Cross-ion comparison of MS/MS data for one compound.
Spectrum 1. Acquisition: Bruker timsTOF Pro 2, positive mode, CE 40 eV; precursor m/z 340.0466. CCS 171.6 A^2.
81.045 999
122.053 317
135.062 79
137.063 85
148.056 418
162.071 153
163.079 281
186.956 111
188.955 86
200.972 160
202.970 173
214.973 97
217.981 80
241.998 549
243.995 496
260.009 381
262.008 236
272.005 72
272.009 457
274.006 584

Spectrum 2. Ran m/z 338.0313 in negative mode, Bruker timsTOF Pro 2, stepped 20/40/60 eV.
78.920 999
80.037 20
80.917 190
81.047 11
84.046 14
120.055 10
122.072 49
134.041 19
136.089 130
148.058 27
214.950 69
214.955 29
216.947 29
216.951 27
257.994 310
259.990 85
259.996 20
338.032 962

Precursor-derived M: 339.0393 from 340.0466 as [M+H]+; 339.0386 from 338.0313 as [M-H]-.
Anyone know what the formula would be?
C14H15BrFN3O
Major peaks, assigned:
from the [M+H]+ precursor, 272.009 C11H12BrFNO+, 260.009 C10H12BrFNO+, 241.998 C10H10BrFN+, 148.056 C9H7FN+, 81.045 C4H5N2+
Give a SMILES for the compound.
Fc1ccc(C2CN(Cc3ncc[nH]3)CCO2)cc1Br
